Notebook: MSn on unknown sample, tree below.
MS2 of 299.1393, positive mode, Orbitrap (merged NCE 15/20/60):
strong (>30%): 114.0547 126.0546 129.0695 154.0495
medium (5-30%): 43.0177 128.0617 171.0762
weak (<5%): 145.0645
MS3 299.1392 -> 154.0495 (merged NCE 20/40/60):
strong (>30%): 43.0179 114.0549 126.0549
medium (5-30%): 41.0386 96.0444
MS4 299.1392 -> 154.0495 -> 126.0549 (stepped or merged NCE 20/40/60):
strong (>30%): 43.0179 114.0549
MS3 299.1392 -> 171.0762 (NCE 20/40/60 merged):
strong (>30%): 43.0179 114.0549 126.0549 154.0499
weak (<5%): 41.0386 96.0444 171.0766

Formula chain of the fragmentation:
C17H19N2O3+ -(C10H11N)-> C7H8NO3+ -(CO)-> C6H8NO2+
C17H19N2O3+ -(C10H8)-> C7H11N2O3+
{"adduct": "[M+H]+", "formula": "C17H18N2O3", "smiles": "Cc1cc(COCC(=O)N2C3CCC2c2ccccc23)no1"}
